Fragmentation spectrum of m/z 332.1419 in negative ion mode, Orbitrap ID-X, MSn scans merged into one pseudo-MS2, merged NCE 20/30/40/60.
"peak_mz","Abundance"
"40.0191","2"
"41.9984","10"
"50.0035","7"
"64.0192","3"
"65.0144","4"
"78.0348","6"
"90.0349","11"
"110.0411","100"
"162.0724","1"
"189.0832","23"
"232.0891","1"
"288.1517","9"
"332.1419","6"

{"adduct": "[M-H]-", "formula": "C17H20FN3O3", "rdbe": "9", "groups": "carboxylic acid; amide; benzene ring; pyrazole; aryl fluoride", "smiles": "C(C)c1c(C(=O)NCC(C)CC(=O)O)cnn1-c1ccc(F)cc1"}
